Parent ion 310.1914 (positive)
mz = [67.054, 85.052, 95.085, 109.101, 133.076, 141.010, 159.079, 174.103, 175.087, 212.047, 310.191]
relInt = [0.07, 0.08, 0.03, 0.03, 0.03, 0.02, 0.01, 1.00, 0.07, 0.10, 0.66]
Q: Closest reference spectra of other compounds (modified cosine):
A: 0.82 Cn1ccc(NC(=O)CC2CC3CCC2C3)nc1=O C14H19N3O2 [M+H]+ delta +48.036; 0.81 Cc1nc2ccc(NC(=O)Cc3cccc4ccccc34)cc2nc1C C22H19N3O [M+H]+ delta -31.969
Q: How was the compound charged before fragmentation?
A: [M+H]+
Q: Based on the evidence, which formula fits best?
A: C19H23N3O
Q: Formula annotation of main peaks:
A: 174.103 C10H12N3+, 109.101 C8H13+, 85.052 C4H7NO+, 67.054 C5H7+
Q: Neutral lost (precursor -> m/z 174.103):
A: C9H12O
Q: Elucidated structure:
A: Cc1nc2ccc(NC(=O)CC3CC4CCC3C4)cc2nc1C
Q: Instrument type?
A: Orbitrap ID-X
Q: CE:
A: merged NCE 20/45/60
